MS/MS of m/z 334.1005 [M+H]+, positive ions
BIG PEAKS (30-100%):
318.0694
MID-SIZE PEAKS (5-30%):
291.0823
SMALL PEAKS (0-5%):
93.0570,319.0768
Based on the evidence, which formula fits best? C19H15N3OS
Determine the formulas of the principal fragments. 319.0768 C18H13N3OS+, 318.0694 C18H12N3OS+
SMILES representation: COc1ccccc1-c1ccc(C#N)c(SCc2ccncc2)n1
MS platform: Orbitrap ID-X
Which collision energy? 60% (normalized)
